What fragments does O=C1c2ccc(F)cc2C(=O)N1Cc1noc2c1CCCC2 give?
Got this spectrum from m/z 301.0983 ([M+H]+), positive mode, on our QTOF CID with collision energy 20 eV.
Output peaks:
136.076 : 60
178.031 : 999
301.099 : 436
Collision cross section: 165.3
